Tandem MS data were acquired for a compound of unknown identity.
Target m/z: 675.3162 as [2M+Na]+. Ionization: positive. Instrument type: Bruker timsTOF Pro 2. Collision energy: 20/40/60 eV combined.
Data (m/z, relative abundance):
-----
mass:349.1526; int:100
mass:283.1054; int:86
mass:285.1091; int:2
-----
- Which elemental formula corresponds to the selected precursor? C38H44N4NaO6+
- Which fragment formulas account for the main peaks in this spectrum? 349.1526 C19H22N2NaO3+; 283.1054 C14H16N2NaO3+
- Formula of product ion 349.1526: C19H22N2NaO3+
- Assigned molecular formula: C19H22N2O3
- Unsaturation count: 10
- Best-matching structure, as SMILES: COc1ccc(NC(=O)C2CC3C=CC2C3)c(C(=O)NC2CC2)c1
